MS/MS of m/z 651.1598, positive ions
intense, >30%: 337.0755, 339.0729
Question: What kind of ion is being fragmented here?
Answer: [2M+Na]+
Question: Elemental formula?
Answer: C14H19ClN2O2S
Question: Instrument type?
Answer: Bruker timsTOF Pro 2
Question: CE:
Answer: 20 eV
Question: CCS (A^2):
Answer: 239.6
